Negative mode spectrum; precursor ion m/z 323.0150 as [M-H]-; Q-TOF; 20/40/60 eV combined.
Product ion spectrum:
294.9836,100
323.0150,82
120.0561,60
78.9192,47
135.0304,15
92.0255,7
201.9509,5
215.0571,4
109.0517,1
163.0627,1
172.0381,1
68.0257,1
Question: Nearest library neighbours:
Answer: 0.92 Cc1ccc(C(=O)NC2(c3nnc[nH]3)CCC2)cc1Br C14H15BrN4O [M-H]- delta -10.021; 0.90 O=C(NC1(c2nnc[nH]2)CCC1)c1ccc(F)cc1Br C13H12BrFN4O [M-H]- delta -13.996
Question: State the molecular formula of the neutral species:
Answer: C12H13BrN4O2
Question: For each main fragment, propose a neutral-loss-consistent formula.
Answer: 294.9836 C10H8BrN4O2-, 135.0304 C5H3N4O-, 120.0561 C6H6N3-, 92.0255 C4H2N3-, 78.9192 Br-
Question: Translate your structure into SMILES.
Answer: Cc1cc(Br)oc1C(=O)NC1(c2nnc[nH]2)CCC1
Question: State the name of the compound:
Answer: 5-bromo-3-methyl-N-[1-(4H-1,2,4-triazol-3-yl)cyclobutyl]furan-2-carboxamide
